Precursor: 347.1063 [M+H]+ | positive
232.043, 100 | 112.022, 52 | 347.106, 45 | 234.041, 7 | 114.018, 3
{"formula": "C17H18N2O4S", "smiles": "Cc1nc(COc2cccc(C(=O)N3CCC(C(=O)O)C3)c2)cs1", "instrument": "Bruker timsTOF Pro 2", "collision_energy": "20 eV", "ccs": "177.4"}
